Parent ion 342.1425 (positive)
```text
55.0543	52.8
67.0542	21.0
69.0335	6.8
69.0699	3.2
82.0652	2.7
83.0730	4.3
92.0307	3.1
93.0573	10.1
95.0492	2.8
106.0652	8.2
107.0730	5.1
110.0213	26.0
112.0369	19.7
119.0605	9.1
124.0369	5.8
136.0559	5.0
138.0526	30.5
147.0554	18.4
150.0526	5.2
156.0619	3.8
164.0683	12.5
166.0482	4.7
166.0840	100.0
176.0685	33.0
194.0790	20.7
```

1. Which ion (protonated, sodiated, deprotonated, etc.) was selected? [M+H]+
2. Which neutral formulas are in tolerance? C16H18F3N3O2 (+0.3 ppm), C11H24FN5O2S2 (-0.9 ppm), C17H22F2NO2P (-1.2 ppm); 32 CHNOPSFCl formulas within 5 ppm
3. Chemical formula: C16H18F3N3O2
4. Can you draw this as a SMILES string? FC(F)(F)CN1CCC(C(=O)N2CC(=O)Nc3ccccc32)CC1
5. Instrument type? Orbitrap ID-X
6. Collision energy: NCE 60%
